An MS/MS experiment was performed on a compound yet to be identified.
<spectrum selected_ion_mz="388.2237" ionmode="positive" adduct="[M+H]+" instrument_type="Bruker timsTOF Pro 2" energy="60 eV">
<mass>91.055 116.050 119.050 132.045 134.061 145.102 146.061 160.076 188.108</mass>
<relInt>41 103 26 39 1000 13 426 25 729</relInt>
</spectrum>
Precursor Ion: C21H30N3O4+
Formula: C21H29N3O4
Rdbe: 9
Smiles: CNC(=O)C1(COC)CCCN1C(=O)C(C(C)C)N1Cc2ccccc2C1=O
